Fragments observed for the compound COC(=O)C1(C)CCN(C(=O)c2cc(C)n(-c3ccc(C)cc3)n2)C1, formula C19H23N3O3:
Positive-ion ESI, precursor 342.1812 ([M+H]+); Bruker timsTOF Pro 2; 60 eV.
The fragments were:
**high (>30%)** 199.0876 [C12H11N2O+]; 156.0691 [C10H8N2+]; 155.0613 [C10H7N2+]
**mid (5-30%)** 169.0774 [C11H9N2+]; 144.0816; 130.0659; 103.0549
**low (<5%)** 77.0392 [C6H5+]
CCS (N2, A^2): 187.6
